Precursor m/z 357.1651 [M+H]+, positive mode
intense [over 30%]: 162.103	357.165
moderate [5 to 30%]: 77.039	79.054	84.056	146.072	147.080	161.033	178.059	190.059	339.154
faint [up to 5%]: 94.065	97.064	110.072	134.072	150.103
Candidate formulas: C15H19F3N6O (+1.6 ppm), C12H20N8O5 (+6.1 ppm), C19H26ClFO3 (+6.7 ppm), C14H27ClF2N4S (-9.8 ppm); 71 CHNOPSFCl formulas within 10 ppm. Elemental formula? C15H19F3N6O. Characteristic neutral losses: H2O (water) to 339.154. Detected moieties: alcohol; pyrimidine; trifluoromethyl. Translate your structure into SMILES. Cc1nc(NCC2CC(c3nncn3C)CC2O)cc(C(F)(F)F)n1. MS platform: Bruker timsTOF Pro 2. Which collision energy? 20/40/60 eV combined. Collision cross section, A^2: 180.2.
